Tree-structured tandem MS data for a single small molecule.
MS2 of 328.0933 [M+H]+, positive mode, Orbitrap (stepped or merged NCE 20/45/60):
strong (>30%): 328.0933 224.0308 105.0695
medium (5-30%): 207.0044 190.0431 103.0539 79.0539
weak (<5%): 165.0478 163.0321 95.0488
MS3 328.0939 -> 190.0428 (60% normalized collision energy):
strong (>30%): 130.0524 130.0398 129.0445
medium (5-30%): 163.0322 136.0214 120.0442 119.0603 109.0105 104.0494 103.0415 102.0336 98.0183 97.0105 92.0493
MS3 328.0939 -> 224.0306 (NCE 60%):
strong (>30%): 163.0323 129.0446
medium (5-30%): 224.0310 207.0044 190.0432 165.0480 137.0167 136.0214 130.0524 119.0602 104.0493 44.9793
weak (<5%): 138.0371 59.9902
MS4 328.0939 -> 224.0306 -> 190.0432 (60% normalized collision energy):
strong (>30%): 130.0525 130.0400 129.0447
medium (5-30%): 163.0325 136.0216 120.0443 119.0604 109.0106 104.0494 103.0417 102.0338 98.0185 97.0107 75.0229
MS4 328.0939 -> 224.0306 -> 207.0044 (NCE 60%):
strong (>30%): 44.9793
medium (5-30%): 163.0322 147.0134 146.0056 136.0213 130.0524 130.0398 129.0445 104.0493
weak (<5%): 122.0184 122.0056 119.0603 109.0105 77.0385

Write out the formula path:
C17H18N3S2+ -(C8H10S)-> C9H8N3S+
C17H18N3S2+ -(C8H8)-> C9H10N3S2+ -(H2S)-> C9H8N3S+
C17H18N3S2+ -(C8H8)-> C9H10N3S2+ -(H3N)-> C9H7N2S2+
Neutral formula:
C17H17N3S2
Give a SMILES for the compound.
Nc1nc(SCCc2ccccc2)nc2sc3c(c12)CCC3
